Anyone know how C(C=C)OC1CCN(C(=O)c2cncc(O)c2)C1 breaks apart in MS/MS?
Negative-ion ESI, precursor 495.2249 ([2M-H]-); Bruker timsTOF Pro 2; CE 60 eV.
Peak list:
BIG PEAKS (30-100%): 189.065 [C10H9N2O2-]	205.061 [C10H9N2O3-]	247.109 [C13H15N2O3-]. MID-SIZE PEAKS (5-30%): 94.031 [C5H4NO-]	149.035 [C7H5N2O2-].
CCS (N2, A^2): 209.7
